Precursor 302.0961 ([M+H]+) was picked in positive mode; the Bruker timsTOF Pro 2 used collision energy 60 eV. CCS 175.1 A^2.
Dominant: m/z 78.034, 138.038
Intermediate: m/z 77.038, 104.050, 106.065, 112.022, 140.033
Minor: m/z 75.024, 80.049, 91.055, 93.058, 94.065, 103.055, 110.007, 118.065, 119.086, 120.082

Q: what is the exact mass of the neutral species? 301.0885. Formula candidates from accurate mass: C15H15N3O2S (+1.1 ppm), C12H16FN3O3S (-2.7 ppm), C8H15F3N5O2P (-9.0 ppm); 44 CHNOPSFCl formulas within 10 ppm. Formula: C15H15N3O2S. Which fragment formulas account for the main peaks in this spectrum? 138.038 C7H8NS+, 112.022 C5H6NS+, 106.065 C7H8N+, 104.050 C7H6N+, 78.034 C5H4N+. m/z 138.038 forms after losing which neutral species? C8H8N2O2. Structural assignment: CC(Sc1ccccn1)C(=O)Nc1ccc(C(N)=O)cc1.
